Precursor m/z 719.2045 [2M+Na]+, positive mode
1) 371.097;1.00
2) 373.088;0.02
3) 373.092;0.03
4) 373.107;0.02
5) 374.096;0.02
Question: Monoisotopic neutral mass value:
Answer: 348.1079
Question: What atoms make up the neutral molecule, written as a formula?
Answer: C16H20N4OS2
Question: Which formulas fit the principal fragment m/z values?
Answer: 371.097 C16H20N4NaOS2+
Question: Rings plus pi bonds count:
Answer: 9
Question: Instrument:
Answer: Bruker timsTOF Pro 2
Question: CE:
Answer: 20 eV
Question: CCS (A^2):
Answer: 256.4
